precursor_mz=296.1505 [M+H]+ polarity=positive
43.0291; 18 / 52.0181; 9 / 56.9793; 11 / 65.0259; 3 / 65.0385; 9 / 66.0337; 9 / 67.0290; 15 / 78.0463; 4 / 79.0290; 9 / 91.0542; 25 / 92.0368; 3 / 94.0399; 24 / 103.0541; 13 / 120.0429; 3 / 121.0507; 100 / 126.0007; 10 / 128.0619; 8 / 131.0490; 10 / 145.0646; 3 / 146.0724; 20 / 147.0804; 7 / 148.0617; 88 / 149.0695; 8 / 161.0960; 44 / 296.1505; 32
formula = C16H17N5O
fragments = 161.0960 C11H13O+, 148.0617 C6H6N5+, 121.0507 C5H5N4+
name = 2-(4-methoxyphenyl)-1-{[1,2,4]triazolo[4,3-b]pyridazin-6-yl}pyrrolidine
smiles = c1cc(C2CCCN2c2ccc3nncn3n2)ccc1OC
instrument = Orbitrap ID-X, MSn scans merged into one pseudo-MS2
collision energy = stepped or merged NCE 20/40/45/60
